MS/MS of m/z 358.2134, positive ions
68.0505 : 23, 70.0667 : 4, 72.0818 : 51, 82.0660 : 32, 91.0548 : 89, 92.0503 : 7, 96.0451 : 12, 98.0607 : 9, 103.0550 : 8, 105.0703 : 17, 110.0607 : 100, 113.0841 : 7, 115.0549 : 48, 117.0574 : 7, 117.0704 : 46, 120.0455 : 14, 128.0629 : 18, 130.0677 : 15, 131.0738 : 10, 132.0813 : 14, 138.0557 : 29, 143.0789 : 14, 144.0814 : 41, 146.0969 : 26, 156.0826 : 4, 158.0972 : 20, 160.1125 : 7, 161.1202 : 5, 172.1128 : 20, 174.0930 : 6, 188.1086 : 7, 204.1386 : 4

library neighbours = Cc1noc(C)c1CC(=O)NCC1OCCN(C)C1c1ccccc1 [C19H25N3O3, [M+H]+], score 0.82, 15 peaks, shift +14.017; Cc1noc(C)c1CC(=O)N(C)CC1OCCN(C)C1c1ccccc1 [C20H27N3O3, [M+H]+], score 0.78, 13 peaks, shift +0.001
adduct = [M+H]+
formula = C20H27N3O3
diagnostic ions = 91.0548 = benzyl/tropylium
smiles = CCN1CCOC(CNC(=O)Cc2c(C)noc2C)C1c1ccccc1
name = 2-(3,5-dimethyl-1,2-oxazol-4-yl)-N-{[(2S,3S)-4-ethyl-3-phenylmorpholin-2-yl]methyl}acetamide
instrument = Bruker timsTOF Pro 2
collision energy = 60 eV
ccs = 178.0
